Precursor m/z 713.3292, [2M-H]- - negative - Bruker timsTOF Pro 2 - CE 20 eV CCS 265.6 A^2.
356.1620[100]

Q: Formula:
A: C19H23N3O4
